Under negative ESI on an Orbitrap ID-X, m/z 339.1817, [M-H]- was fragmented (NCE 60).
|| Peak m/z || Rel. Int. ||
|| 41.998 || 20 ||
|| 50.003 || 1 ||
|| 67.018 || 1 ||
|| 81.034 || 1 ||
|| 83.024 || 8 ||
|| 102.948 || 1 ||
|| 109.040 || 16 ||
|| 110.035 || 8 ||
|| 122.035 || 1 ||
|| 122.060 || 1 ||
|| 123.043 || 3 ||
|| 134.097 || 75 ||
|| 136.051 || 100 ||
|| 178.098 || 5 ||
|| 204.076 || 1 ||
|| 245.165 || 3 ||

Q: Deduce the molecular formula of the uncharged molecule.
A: C19H24N4O2
Q: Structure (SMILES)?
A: CC(C)c1cccc(NC(=O)C2CCCN(c3cn[nH]c(=O)c3)C2)c1
Q: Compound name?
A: 1-(6-OXO-1,6-DIHYDROPYRIDAZIN-4-YL)-N-[3-(PROPAN-2-YL)PHENYL]PIPERIDINE-3-CARBOXAMIDE
